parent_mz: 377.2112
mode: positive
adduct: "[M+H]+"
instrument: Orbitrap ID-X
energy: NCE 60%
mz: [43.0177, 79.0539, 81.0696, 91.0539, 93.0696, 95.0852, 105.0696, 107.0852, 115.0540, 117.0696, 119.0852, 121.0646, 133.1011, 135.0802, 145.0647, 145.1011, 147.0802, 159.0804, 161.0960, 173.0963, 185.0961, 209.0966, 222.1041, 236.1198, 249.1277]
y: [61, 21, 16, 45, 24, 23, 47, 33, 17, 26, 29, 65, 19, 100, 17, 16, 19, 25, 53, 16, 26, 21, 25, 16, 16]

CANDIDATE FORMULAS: C15H26F2N6O3 (+1.3 ppm), C22H29FO4 (-2.8 ppm), C20H28F4O2 (+3.7 ppm); 26 CHNOPSFCl formulas within 5 ppm
FORMULA: C22H29FO4
FRAGMENTS: 161.0960 C11H13O+; 135.0802 C9H11O+; 121.0646 C8H9O+; 119.0852 C9H11+; 107.0852 C8H11+; 105.0696 C8H9+; 91.0539 C7H7+; 43.0177 C2H3O+
RDBE: 8
GROUPS: ketone; alcohol; steroid-type tetracycle
SMILES: CC(=O)C1(O)CCC2C3CC(C)C4=CC(=O)C=CC4(C)C3(F)C(O)CC21C
NAME: fluorometholone
